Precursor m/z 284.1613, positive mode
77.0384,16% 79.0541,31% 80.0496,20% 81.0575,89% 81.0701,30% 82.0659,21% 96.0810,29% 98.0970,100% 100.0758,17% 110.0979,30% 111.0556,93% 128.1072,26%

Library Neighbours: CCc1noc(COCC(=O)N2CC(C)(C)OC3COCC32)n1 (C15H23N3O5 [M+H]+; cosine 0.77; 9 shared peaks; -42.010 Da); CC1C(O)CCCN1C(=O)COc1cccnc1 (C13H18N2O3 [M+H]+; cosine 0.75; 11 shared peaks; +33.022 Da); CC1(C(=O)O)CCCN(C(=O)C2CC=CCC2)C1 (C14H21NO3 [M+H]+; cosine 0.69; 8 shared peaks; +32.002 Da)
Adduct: [M+H]+
Formula: C13H21N3O4
Fragments: 128.1072 C7H14NO+, 111.0556 C5H7N2O+, 110.0979 C7H12N+, 98.0970 C6H12N+, 96.0810 C6H10N+, 81.0701 C6H9+, 81.0575 C5H7N+, 79.0541 C6H7+
Rdbe: 5
Groups: amide; alcohol; piperidine
Smiles: CCc1noc(COCC(=O)N2CC(O)CCC2C)n1
Instrument: Bruker timsTOF Pro 2
Collision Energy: 60 eV
Ccs: 165.1
